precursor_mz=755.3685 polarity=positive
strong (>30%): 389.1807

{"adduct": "[2M+Na]+", "formula": "C17H26N4O5", "instrument": "Bruker timsTOF Pro 2", "collision_energy": "60 eV", "ccs": "266.6"}
